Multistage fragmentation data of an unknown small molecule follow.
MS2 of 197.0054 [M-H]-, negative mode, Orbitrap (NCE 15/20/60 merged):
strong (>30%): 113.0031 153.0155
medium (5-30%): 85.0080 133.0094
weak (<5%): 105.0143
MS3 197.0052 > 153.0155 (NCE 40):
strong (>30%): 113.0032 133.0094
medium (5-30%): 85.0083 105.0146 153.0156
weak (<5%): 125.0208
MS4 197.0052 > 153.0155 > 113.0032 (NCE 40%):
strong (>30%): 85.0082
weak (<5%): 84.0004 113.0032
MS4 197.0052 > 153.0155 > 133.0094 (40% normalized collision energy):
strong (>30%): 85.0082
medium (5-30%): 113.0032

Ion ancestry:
C9H3F2O3- -(CO2)-> C8H3F2O- -(F2H2)-> C8HO-
C9H3F2O3- -(CO2)-> C8H3F2O- -(FH)-> C8H2FO-
What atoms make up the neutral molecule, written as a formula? C9H4F2O3. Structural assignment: O=C(O)c1coc2cc(F)cc(F)c12.
